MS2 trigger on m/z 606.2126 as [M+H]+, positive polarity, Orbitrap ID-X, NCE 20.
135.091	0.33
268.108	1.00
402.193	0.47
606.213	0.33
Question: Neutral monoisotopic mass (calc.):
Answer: 605.2050
Question: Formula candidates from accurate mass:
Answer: C32H27F4N5O3 (+0.5 ppm), C26H33Cl2F4N7O (-1.1 ppm), C20H39ClF2N9O2PS2 (-1.5 ppm), C20H36F5N3O10S (+1.9 ppm), C23H37Cl2N9O4S (-2.2 ppm); 336 CHNOPSFCl formulas within 5 ppm
Question: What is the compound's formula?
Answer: C32H27F4N5O3
Question: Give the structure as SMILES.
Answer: Fc1ccc(CC(=O)N(Cc2cccnc2)C(C)c2nc3ncccc3c(=O)n2-c2ccc(OCC)cc2)cc1C(F)(F)F
